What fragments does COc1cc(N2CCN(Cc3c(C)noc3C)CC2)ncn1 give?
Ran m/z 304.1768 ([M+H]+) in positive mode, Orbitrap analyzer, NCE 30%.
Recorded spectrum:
+++ (over 30%): m/z 68.049 [C4H6N+], 110.060 [C6H8NO+], 195.124 [C9H15N4O+]
++ (5 to 30%): m/z 152.082 [C7H10N3O+]
+ (up to 5%): m/z 193.108 [C9H13N4O+], 304.177 [C15H22N5O2+]
